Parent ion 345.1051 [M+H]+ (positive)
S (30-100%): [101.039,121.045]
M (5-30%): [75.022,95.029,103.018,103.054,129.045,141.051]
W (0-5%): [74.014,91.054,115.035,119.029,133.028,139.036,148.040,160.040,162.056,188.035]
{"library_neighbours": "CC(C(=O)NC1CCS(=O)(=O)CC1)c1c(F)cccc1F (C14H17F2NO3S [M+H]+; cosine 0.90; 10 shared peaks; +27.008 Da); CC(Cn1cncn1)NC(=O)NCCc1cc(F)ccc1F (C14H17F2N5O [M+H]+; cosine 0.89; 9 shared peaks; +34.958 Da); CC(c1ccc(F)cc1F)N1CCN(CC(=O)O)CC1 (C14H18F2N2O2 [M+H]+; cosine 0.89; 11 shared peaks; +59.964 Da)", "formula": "C18H14F2N2O3", "precursor_ion": "C18H15F2N2O3+", "smiles": "CC(NC(=O)c1ccc2c(c1)C(=O)N(C)C2=O)c1ccc(F)cc1F", "instrument": "Bruker timsTOF Pro 2", "collision_energy": "60 eV", "ccs": "183.5"}
